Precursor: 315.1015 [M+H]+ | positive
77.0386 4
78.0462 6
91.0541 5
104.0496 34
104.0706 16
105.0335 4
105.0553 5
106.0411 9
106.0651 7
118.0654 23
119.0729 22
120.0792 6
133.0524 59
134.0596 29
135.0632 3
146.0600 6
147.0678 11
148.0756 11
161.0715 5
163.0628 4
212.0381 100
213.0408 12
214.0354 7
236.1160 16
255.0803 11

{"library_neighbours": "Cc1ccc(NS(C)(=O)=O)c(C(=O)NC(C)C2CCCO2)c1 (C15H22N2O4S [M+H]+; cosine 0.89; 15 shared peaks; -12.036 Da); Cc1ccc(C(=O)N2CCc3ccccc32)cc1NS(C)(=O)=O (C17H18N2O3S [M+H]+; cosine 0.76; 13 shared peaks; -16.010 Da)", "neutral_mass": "314.0936", "candidate_formulas": "C12H24FO2PS2 (+0.9 ppm), C10H19FN2O6S (-1.8 ppm), C13H18N2O5S (+1.8 ppm), C12H20ClFO6 (+3.1 ppm), C9H17F2N4O4P (-4.2 ppm); 62 CHNOPSFCl formulas within 10 ppm", "formula": "C13H18N2O5S", "fragments": "212.0381 C9H10NO3S+, 133.0524 C8H7NO+, 118.0654 C8H8N+, 104.0706 C4H10NO2+, 104.0496 C7H6N+", "groups": "ester; amide; methoxy; aniline nitrogen; sulfonamide; benzene ring", "smiles": "COC(=O)C(C)NC(=O)c1cc(C)ccc1NS(C)(=O)=O", "instrument": "Bruker timsTOF Pro 2", "collision_energy": "stepped 20/40/60 eV", "ccs": "169.6"}
